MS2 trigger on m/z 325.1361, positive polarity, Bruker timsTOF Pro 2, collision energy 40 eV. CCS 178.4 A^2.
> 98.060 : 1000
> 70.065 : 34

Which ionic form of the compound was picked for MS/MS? [M+H]+. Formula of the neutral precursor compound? C16H18F2N2O3. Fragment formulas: 98.060 C5H8NO+; 70.065 C4H8N+. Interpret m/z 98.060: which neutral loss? C11H11F2NO2. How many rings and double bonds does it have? 8. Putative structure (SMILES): CN1C(=O)CCC1C(=O)N1CCOC(c2ccc(F)c(F)c2)C1.
